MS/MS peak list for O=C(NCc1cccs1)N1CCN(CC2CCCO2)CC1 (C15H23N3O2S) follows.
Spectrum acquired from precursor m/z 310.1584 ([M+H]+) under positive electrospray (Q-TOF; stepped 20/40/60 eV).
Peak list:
[Mz 85.065 Int 0.05 C5H9O+ | Mz 87.091 Int 0.06 C4H11N2+ | Mz 97.011 Int 0.12 C5H5S+ | Mz 99.091 Int 0.03 C5H11N2+ | Mz 171.150 Int 1.00 C9H19N2O+ | Mz 197.128 Int 0.02 C10H17N2O2+]
